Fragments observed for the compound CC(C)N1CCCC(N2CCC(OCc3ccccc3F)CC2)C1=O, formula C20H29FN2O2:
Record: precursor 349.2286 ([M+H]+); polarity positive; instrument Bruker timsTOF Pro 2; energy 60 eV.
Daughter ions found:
68.050 7 C4H6N+
70.065 31 C4H8N+
82.065 21 C5H8N+
83.029 6
84.081 7 C5H10N+
94.065 5 C6H8N+
108.081 14 C7H10N+
109.045 100 C7H6F+
110.097 13 C7H12N+
112.112 27 C7H14N+
124.112 6 C8H14N+
126.092 10 C7H12NO+
136.113 15 C9H14N+
137.111 5
